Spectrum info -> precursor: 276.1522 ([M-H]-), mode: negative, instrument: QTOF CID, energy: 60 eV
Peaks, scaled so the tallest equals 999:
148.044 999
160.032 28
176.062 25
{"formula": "C15H20FN3O", "groups": "tertiary amine; benzene ring; piperidine; imidazole; aryl fluoride", "smiles": "CCOC1CCCN(Cc2nc3c(F)cccc3[nH]2)C1"}
